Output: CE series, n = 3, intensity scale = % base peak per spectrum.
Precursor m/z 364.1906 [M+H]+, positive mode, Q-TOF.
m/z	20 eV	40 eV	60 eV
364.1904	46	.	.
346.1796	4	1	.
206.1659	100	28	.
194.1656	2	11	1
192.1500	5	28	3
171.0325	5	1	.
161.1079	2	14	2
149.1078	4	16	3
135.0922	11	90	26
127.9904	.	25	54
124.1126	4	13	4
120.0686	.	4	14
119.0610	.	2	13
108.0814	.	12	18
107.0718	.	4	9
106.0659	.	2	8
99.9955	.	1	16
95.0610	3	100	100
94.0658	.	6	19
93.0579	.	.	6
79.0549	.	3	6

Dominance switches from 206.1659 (C12H20N3+) to 95.0610 (C5H7N2+) across the collision energy range.
Question: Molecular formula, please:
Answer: C18H26ClN5O
Question: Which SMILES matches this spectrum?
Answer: CCN1CCCC(CN(C)C(=O)c2cc(Cl)c[nH]2)C1c1cnn(C)c1
